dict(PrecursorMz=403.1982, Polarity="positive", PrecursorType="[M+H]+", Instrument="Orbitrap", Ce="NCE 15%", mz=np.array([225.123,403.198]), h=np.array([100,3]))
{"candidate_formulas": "C13H26N10O3S (-0.2 ppm), C19H32FN2O2PS (+0.8 ppm), C20H26N4O5 (+1.5 ppm), C18H34ClF2O3P (+1.8 ppm), C23H25F3N2O (-2.4 ppm); 52 CHNOPSFCl formulas within 5 ppm", "formula": "C20H26N4O5", "smiles": "Cc1cc(N2CC34C=CC(O3)C(C(=O)NCCCN3CCOCC3)C4C2=O)no1"}
